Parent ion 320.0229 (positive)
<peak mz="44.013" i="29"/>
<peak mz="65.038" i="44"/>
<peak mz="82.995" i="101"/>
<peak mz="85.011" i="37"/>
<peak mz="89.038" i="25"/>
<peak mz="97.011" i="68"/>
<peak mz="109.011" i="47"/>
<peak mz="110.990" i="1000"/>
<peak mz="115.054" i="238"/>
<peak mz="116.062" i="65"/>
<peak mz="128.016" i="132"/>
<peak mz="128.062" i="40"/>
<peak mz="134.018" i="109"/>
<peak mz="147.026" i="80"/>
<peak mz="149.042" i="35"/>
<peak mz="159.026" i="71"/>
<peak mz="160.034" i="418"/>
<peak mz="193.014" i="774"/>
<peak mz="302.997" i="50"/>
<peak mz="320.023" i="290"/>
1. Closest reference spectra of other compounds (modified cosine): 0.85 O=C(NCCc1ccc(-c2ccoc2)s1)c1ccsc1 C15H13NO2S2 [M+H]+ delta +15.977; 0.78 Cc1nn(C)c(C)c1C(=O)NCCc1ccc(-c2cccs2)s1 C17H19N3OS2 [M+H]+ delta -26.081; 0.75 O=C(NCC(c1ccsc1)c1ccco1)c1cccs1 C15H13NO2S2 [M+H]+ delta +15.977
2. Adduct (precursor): [M+H]+
3. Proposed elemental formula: C15H13NOS3
4. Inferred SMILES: O=C(NCCc1ccc(-c2cccs2)s1)c1cccs1
5. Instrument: Orbitrap ID-X, MSn scans merged into one pseudo-MS2
6. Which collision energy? NCE 15/20/30/40/60 merged
